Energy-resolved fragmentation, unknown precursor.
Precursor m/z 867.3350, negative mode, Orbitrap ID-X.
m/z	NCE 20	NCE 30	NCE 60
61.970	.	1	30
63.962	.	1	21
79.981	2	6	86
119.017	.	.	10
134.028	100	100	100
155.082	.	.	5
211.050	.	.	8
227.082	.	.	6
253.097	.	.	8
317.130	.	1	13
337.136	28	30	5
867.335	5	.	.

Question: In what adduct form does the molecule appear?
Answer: [M-H]-
Question: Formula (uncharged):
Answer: C40H52F4N6O9S
Question: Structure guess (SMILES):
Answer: C1C2Oc3nc4cc(OC)ccc4nc3C(F)(F)CCCCC3CC3OC(=O)NC(C(C)(C)C)C(=O)N1C(C(=O)NC1(C(=O)NS(=O)(=O)C3(C)CC3)CC1C(F)F)C2CC
Question: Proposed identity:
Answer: Voxilaprevir
